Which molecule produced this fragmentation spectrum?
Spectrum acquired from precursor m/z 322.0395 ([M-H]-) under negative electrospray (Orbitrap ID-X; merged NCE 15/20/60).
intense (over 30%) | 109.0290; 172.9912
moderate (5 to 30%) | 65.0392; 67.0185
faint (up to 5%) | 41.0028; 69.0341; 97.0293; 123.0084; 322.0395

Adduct [M-H]- -> M = 322.0395 + 1.0073 = 323.0468 Da
Mass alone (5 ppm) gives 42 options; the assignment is C14H13NO6S, error +1.3 ppm, RDBE 9.
Annotated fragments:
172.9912 C6H5O4S-, loss of C8H7NO2
109.0290 C6H5O2-, loss of C8H7NO4S
65.0392 C5H5-, loss of C9H7NO6S
Structural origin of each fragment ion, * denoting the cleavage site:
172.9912 *S(=O)(=O)c1ccc(O)cc1O
109.0290 *c1ccc(O)cc1O
Answer: PS10; C14H13NO6S; O=S(=O)(c1ccc(O)cc1O)N1Cc2cc(O)cc(O)c2C1
Chemical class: Benzenesulfonamides
